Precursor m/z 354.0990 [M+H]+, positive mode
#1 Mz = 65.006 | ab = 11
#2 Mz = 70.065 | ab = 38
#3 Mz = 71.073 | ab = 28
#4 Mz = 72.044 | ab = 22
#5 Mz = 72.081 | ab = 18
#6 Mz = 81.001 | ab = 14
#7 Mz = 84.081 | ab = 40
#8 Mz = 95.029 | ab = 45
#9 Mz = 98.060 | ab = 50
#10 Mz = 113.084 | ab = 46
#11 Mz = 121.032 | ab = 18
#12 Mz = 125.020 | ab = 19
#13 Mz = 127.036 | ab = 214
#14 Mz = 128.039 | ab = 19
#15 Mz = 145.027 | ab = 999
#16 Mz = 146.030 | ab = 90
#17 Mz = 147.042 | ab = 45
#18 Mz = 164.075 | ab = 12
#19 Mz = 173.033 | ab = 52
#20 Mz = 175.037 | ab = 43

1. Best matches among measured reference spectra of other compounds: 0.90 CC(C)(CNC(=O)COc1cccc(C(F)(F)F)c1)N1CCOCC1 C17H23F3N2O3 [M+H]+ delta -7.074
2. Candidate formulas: C14H18F3NO4S (+2.4 ppm), C11H23Cl2F2N3OS (+2.9 ppm), C13H21Cl2F4NO (-5.4 ppm), C11H22F3NO4S2 (-7.1 ppm), C12H17F6NO2S (+9.4 ppm); 98 CHNOPSFCl formulas within 10 ppm
3. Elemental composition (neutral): C14H18F3NO4S
4. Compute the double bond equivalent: 5
5. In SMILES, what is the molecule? CC(CS(C)(=O)=O)N(C)C(=O)COc1ccc(C(F)(F)F)cc1
6. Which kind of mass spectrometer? Bruker timsTOF Pro 2
7. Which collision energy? 60 eV
8. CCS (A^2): 178.3
